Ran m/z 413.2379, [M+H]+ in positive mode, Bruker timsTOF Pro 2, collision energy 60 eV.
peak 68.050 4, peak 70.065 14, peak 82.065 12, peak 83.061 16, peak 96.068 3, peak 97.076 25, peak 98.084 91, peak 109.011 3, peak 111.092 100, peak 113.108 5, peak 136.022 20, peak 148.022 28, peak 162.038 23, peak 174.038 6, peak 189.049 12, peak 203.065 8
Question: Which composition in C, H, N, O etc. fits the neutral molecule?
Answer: C23H32N4OS
Question: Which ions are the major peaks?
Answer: 148.022 C8H6NS+; 111.092 C6H11N2+; 98.084 C5H10N2+
Question: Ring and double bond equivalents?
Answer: 10
Question: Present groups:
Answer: amide; tertiary amine; benzene ring; piperidine; piperazine; thiazole
Question: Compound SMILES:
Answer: O=C(CN1CCN(Cc2nc3ccccc3s2)CC1)N1CCCC2CCCCC21
